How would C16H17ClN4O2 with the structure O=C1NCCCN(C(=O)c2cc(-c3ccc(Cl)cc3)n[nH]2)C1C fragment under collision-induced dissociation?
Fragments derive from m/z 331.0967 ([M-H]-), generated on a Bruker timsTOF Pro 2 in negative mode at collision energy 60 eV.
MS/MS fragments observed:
65.014|22
134.036|100
140.038|35
142.055|6
145.040|3
174.996|22
177.023|52
194.050|11
202.017|45
204.009|12
209.059|21
273.029|5
